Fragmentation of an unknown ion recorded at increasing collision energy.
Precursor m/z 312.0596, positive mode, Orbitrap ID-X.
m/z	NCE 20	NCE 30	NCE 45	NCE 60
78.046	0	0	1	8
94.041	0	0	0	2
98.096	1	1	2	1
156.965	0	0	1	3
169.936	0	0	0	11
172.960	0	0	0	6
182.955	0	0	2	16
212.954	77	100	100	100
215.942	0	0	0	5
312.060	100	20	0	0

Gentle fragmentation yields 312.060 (C14H19BrNO2+) as the main ion, while stronger fragmentation makes 212.954 (C8H6BrO2+) the main ion.
Adduct: [M+H]+
Fragments: 212.954 C8H6BrO2+; 169.936 C6H3BrO+
Formula: C14H18BrNO2
Smiles: COc1ccc(Br)cc1C(=O)N1CCCCCC1
